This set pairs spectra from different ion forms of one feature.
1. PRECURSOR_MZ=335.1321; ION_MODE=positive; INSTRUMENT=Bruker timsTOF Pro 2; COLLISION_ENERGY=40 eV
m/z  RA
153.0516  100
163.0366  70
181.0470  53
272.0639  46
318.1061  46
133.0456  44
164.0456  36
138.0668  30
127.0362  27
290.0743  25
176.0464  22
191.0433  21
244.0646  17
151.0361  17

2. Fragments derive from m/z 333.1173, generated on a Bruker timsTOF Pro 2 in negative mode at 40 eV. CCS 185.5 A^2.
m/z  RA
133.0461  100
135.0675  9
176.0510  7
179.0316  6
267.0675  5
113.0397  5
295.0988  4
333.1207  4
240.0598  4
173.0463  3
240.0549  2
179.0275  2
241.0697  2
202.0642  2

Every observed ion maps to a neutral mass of 334.1248 from 335.1321 as [M+H]+; 334.1246 from 333.1173 as [M-H]-.
Assigned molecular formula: C16H16F2N4O2. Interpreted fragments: from the [M+H]+ precursor, 318.1061 C16H14F2N3O2+; 272.0639 C14H8F2N3O+; 181.0470 C10H7F2O+; 163.0366 C10H5F2+; 153.0516 C9H7F2+. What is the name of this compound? rac-4-[(1R,2R)-2-(2,4-difluorophenyl)cyclopropaneamido]-1-ethyl-1H-pyrazole-3-carboxamide. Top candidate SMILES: CCn1cc(NC(=O)C2CC2c2ccc(F)cc2F)c(C(N)=O)n1.
